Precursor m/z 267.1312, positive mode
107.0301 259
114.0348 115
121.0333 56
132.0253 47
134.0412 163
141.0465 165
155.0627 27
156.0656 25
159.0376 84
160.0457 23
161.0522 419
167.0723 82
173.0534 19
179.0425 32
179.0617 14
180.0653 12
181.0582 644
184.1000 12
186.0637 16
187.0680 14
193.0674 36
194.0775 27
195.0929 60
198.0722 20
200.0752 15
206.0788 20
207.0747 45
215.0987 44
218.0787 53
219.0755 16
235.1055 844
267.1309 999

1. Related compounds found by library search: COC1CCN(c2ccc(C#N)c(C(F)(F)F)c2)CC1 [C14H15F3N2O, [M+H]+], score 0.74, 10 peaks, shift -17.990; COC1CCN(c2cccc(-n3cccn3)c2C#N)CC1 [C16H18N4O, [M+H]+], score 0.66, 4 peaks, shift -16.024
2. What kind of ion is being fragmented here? [M+H]+
3. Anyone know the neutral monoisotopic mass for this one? 266.1231
4. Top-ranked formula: C14H16F2N2O
5. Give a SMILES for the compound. COC1CCN(c2cccc(C(F)F)c2C#N)CC1
6. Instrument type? Bruker timsTOF Pro 2
7. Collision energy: stepped 20/40/60 eV
8. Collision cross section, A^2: 157.1
